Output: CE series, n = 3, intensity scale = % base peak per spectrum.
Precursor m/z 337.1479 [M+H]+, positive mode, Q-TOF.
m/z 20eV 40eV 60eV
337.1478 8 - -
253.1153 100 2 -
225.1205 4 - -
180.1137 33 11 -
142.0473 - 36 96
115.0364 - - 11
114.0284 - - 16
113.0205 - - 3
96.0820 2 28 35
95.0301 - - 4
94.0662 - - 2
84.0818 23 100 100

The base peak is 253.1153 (C13H15F2N2O+) when the collision energy is low and 84.0818 (C5H10N+) when it is high.
Fragments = 253.1153 C13H15F2N2O+; 180.1137 C9H14N3O+; 142.0473 C7H6F2N+; 115.0364 C6H5F2+; 96.0820 C6H10N+; 84.0818 C5H10N+
Formula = C16H18F2N4O2
Smiles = Cc1noc(CN2CCCCC2C(=O)Nc2cc(F)cc(F)c2)n1
